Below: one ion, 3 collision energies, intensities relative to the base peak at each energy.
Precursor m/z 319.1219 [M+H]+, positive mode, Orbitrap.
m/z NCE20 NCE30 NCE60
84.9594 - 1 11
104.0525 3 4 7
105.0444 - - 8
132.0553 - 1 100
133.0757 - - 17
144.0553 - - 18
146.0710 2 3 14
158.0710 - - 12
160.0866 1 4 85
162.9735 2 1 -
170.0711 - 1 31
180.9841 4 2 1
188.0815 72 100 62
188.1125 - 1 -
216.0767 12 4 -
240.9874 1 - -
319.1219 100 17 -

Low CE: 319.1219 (C15H19N4O2S+) most intense. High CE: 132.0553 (C7H6N3+) most intense.
{"formula": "C15H18N4O2S", "smiles": "N#Cc1cccnc1N1CCOC(C(=O)N2CCSCC2)C1"}
